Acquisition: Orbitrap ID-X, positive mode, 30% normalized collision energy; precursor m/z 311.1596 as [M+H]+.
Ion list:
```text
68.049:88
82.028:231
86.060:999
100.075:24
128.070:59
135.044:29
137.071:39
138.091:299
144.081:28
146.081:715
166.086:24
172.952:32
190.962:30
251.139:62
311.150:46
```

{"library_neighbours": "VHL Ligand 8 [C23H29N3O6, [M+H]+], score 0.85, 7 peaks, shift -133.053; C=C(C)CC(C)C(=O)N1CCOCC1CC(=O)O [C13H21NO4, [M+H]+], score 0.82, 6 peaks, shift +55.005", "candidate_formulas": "C13H24F2N2O2S (-1.1 ppm), C15H22N2O5 (-1.8 ppm), C16H23FN2OS (+2.6 ppm), C21H20F2 (-3.2 ppm), C14H25F2O3P (+4.5 ppm); 13 CHNOPSFCl formulas within 5 ppm", "formula": "C15H22N2O5", "groups": "ester, amide, alcohol, methoxy, pyrrolidine", "smiles": "COC(=O)C1CC(O)CN1C(=O)C(c1cc(C)no1)C(C)C"}
